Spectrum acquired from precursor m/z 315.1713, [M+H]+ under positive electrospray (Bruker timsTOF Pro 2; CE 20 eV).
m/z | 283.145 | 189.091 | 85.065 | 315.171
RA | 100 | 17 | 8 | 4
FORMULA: C18H22N2O3
FRAGMENTS: 283.145 C17H19N2O2+, 85.065 C5H9O+
SMILES: COC1(c2noc(-c3ccc(C4CCCOC4)cc3)n2)CCC1
